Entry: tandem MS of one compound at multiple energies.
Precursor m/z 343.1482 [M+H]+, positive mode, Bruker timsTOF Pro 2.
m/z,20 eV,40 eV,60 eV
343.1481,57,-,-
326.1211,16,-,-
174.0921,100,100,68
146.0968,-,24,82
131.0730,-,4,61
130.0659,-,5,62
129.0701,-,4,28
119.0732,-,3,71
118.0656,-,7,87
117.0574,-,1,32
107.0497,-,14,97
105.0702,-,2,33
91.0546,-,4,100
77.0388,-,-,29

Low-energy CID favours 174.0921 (C11H12NO+), whereas high-energy CID favours 91.0546 (C7H7+).
Fragment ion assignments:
326.1211 C19H20NO2S+; 174.0921 C11H12NO+; 146.0968 C10H12N+; 131.0730 C9H9N+; 130.0659 C9H8N+; 129.0701 C10H9+; 119.0732 C8H9N+; 118.0656 C8H8N+
Elemental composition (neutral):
C19H22N2O2S
Structure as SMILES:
CS(=O)c1ccc(CNCc2cccc(N3CCCC3=O)c2)cc1
